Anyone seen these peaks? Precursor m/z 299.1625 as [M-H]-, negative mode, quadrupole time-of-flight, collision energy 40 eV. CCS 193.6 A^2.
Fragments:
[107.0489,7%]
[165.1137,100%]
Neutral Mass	300.1699
Formula	C15H20N6O
Smiles	Cc1ccncc1NC(=O)N1CCN(C)C(c2ncc[nH]2)C1
